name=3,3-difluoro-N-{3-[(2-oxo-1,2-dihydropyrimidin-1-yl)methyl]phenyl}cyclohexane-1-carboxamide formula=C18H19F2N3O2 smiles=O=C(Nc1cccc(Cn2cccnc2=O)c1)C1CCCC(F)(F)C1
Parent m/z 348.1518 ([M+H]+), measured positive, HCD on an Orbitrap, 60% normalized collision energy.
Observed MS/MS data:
major: 99.060,106.065
moderate: 79.054,91.054,97.044,108.080,125.039,132.044,134.060,146.035,156.080,167.085,169.088,183.104,184.112,187.092,204.118,212.107,232.113,252.119
